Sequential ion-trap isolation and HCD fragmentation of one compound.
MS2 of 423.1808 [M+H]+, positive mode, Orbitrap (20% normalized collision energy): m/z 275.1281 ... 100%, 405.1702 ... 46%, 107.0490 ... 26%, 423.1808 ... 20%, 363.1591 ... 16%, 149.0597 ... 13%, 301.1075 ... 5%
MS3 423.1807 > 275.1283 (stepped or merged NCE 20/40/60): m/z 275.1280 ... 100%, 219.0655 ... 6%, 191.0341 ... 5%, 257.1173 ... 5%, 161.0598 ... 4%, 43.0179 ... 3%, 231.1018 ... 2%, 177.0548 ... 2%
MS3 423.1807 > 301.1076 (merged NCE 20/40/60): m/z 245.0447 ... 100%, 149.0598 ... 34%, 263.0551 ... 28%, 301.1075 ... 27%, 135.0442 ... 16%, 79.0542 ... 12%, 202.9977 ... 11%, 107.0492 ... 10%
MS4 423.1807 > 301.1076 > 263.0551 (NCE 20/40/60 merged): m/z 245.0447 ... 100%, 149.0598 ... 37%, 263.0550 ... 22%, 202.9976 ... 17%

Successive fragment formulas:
C25H27O6+ -(C9H8O2)-> C16H19O4+
C25H27O6+ -(C8H10O)-> C17H17O5+
{"formula": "C25H26O6", "class": "Organoheterocyclic compounds > Benzopyrans > 1-benzopyrans", "np_class": "Shikimates and Phenylpropanoids; Coumarins", "name": "3-[(7S,8S)-5-hydroxy-2,2,7,8-tetramethyl-6-oxo-7,8-dihydropyrano[3,2-g]chromen-10-yl]-3-phenylpropanoic acid", "smiles": "CC1C(=O)c2c(O)c3c(c(C(CC(=O)O)c4ccccc4)c2OC1C)OC(C)(C)C=C3", "reported_from": "Calophyllum polyanthum, Calophyllum membranaceum, Calophyllum chapelieri, Calophyllum calaba, among others"}
